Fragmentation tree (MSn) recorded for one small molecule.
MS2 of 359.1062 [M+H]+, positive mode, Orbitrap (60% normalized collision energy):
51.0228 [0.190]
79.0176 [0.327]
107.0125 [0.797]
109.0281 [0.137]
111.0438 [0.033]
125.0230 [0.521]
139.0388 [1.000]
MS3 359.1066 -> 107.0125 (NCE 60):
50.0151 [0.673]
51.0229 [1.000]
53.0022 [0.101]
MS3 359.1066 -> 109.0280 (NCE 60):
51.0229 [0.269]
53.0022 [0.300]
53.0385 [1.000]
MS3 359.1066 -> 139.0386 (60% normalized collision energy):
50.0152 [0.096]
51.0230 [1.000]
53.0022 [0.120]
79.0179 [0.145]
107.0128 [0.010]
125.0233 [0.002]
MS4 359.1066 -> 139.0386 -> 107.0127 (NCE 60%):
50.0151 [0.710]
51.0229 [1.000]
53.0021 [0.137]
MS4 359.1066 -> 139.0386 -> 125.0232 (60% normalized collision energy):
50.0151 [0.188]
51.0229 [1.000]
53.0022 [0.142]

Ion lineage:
C18H19N2O4S+ -(C12H16N2O2S)-> C6H3O2+
C18H19N2O4S+ -(C12H14N2O2S)-> C6H5O2+
C18H19N2O4S+ -(C11H12N2OS)-> C7H7O3+ -(CH4O)-> C6H3O2+
C18H19N2O4S+ -(C11H12N2OS)-> C7H7O3+ -(CH2)-> C6H5O3+
Which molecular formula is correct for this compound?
C18H18N2O4S
Best-matching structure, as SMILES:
COC(=O)c1coc(Cn2cnc3sc4c(c3c2=O)CCC(C)C4)c1
